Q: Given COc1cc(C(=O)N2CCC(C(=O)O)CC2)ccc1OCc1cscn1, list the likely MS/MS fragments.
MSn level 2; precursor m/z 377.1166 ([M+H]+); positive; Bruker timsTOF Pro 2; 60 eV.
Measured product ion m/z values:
Tall, above 30% of base peak: 70.9956	98.0068
Medium, 5-30%: 67.0552	84.0809	122.0372	123.0451	149.0271	151.0403	204.0113	205.0196	233.0145
Short, below 5%: 77.0389	100.0018	121.0290	176.0172	177.0221
CCS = 195.2
